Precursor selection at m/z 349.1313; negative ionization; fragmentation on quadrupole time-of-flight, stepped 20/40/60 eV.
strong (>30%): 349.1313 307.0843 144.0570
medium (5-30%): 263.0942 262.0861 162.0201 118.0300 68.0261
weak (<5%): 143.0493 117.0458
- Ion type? [M-H]-
- Mass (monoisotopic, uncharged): 350.1379
- Parent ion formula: C19H17N4O3-
- Assign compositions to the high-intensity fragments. 307.0843 C16H11N4O3-; 263.0942 C15H11N4O-; 162.0201 C8H4NO3-; 144.0570 C8H6N3-; 118.0300 C7H4NO-
- Which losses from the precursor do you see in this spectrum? C3H6 (propene) to 307.0843
- Deduce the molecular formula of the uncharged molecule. C19H18N4O3
- What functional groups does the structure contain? ester, amide, benzene ring
- Suggested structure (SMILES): CC(C)OC(=O)c1ccc(NC(=O)c2ccc(-n3cncn3)cc2)cc1
